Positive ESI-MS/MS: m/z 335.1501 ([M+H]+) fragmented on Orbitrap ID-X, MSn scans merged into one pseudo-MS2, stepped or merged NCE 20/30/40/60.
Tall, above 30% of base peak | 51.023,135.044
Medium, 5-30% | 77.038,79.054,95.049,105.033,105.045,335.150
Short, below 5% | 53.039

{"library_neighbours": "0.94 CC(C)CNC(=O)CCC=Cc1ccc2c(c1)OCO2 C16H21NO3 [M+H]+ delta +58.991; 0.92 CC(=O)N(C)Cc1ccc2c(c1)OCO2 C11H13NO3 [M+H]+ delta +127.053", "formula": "C19H18N4O2", "name": "N-[(2H-1,3-BENZODIOXOL-5-YL)METHYL]-6-METHYL-3-(4-METHYLPHENYL)-1,2,4-TRIAZIN-5-AMINE", "smiles": "Cc1ccc(-c2nnc(C)c(NCc3ccc4c(c3)OCO4)n2)cc1"}
